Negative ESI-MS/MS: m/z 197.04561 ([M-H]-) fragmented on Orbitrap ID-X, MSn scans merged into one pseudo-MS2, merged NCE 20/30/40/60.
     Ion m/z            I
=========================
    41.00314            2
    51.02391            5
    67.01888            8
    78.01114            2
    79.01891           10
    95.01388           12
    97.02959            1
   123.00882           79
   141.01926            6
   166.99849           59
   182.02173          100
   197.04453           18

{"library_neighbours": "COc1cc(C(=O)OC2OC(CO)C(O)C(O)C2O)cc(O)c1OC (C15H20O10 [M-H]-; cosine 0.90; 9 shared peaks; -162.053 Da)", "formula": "C9H10O5", "fragments": "182.02173 C8H6O5-; 166.99849 C7H3O5-; 123.00882 C6H3O3-", "neutral_losses": "CH3 (a methyl radical) to 182.02173", "rdbe": "5", "np_class": "Shikimates and Phenylpropanoids; Phenolic acids (C6-C1); Simple phenolic acids", "groups": "ester, phenol, methoxy, benzene ring", "name": "m3OMG", "smiles": "COC(=O)c1cc(O)c(O)c(OC)c1", "reported_from": "Crinodendron hookerianum, Acer rubrum"}
